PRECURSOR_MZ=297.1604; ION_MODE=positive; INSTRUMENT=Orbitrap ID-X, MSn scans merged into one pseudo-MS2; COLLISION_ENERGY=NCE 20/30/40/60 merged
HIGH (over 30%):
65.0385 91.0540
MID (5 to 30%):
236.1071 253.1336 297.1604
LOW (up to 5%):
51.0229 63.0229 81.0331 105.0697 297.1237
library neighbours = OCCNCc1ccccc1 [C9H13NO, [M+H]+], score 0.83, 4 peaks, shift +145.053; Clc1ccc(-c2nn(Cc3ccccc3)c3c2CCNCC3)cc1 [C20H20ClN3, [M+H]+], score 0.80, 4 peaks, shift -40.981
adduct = [M+H-H2O]+
candidate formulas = C11H22N8OS (-0.1 ppm), C11H28ClN4O2P (-0.5 ppm), C10H24ClFN6O2 (+1.1 ppm), C18H22N2O3 (+2.1 ppm), C17H27ClO3 (-3.8 ppm); 18 CHNOPSFCl formulas within 5 ppm
formula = C18H22N2O3
rdbe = 9
groups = carboxylic acid, amide, nitrile, benzene ring
smiles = N#CCCN(Cc1ccccc1)C(=O)C1CCCCC1C(=O)O
